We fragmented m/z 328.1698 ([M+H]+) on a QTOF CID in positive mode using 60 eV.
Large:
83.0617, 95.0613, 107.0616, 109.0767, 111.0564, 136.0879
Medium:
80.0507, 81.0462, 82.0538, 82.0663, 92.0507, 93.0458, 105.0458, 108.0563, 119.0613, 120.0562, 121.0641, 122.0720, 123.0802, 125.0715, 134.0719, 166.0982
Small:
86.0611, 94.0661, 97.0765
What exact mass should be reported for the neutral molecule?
327.1617
State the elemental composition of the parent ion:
C15H26N3O3S+
Which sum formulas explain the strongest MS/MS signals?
136.0879 C7H10N3+, 122.0720 C6H8N3+, 111.0564 C5H7N2O+, 109.0767 C6H9N2+, 107.0616 C6H7N2+, 95.0613 C5H7N2+, 83.0617 C4H7N2+, 80.0507 C5H6N+
Assignment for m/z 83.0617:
C4H7N2+
Name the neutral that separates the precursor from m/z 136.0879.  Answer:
C8H16O3S
Determine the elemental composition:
C15H25N3O3S
Does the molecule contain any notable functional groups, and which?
sulfonamide; morpholine; pyrazole
Tentative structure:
C(C1CCCCC1)S(=O)(=O)N1CCOC(c2cnn(C)c2)C1
